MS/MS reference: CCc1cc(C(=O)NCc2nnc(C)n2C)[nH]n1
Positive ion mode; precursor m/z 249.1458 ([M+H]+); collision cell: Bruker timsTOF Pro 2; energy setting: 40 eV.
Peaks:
98.072 41 C4H8N3+
110.072 57 C5H8N3+
123.056 100 C6H7N2O+
127.098 14 C5H11N4+
153.078 3 C6H9N4O+
